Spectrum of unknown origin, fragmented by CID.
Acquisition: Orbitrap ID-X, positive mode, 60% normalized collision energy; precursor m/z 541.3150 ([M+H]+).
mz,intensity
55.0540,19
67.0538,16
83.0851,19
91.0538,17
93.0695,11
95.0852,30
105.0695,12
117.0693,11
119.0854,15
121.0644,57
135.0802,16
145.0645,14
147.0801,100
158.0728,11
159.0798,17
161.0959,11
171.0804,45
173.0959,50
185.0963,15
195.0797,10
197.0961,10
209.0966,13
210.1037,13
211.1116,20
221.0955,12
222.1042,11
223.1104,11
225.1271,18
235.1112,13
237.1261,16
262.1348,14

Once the [M+H]+ adduct is accounted for, M = 541.3150 - 1.0073 = 540.3077 Da.
At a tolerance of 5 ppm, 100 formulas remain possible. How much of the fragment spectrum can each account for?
C31H39F3N4O +0.2 ppm, 100%
C29H36N10O +0.7 ppm, 100%
C32H44O7 -1.8 ppm, 100%
Candidate C32H44O7 preferred (-1.8 ppm, RDBE 11); candidates such as C29H36N10O achieve the same coverage only with more heteroatom kinds.
MS2 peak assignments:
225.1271 C16H17O+, loss of C16H28O6
211.1116 C15H15O+, loss of C17H30O6
173.0959 C12H13O+, loss of C20H32O6
171.0804 C12H11O+, loss of C20H34O6
147.0801 C10H11O+, loss of C22H34O6
121.0644 C8H9O+, loss of C24H36O6
95.0852 C7H11+, loss of C25H34O7
83.0851 C6H11+, loss of C26H34O7
55.0540 C4H7+, loss of C28H38O7
Interpreted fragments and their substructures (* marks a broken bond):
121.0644 *CC1=CC(=O)C=CC1(*)C
95.0852 *C(*)C1CCCCC1
83.0851 *C1CCCCC1
Answer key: Ciclesonide (C32H44O7); SMILES CC(C)C(=O)OCC(=O)C12OC(C3CCCCC3)OC1CC1C3CCC4=CC(=O)C=CC4(C)C3C(O)CC12C
Name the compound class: Pregnane steroids
